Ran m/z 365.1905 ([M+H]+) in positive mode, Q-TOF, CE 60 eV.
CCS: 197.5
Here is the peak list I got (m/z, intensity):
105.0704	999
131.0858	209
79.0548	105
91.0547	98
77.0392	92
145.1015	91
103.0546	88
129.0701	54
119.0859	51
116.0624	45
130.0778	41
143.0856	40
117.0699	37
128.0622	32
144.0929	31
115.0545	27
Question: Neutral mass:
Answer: 364.1821
Question: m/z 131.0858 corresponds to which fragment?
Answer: C10H11+
Question: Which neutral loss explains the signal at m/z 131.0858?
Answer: C9H18N2O3S
Question: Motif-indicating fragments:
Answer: 91.0547 = benzyl/tropylium, 77.0392 = phenyl
Question: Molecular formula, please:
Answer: C19H28N2O3S
Question: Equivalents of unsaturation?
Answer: 7
Question: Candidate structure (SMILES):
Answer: Cc1ccc(CCC2CCN(C(=O)NC3CCS(=O)(=O)C3)CC2)cc1
